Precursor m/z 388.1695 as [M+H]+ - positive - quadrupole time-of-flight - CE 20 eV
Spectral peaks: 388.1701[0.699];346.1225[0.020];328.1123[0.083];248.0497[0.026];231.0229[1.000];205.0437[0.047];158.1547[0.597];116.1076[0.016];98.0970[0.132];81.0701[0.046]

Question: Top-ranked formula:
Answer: C20H25N3O3S
Question: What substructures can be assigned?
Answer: amide, pyridine, thiophene
Question: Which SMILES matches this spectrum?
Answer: CC(C)OC1CCC(NC(=O)c2sccc2NC(=O)c2ccncc2)CC1
